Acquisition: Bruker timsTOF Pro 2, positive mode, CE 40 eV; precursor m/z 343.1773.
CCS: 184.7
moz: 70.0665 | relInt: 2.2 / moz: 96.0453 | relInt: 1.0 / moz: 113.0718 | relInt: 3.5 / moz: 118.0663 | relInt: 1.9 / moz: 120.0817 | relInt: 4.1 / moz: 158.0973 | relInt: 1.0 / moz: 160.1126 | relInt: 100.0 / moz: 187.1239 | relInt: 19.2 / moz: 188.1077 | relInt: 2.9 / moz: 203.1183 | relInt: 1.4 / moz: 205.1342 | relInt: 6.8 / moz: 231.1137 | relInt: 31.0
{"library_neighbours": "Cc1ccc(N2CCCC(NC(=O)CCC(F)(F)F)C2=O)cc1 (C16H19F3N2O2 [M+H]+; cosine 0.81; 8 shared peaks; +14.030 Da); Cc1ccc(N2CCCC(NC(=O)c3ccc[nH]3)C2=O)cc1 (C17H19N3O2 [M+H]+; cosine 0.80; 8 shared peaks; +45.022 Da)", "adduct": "[M+H]+", "formula": "C18H22N4O3", "smiles": "Cc1ccc(N2CCCC(NC(=O)NCc3cc(C)on3)C2=O)cc1", "name": "3-[(5-methyl-1,2-oxazol-3-yl)methyl]-1-[1-(4-methylphenyl)-2-oxopiperidin-3-yl]urea"}
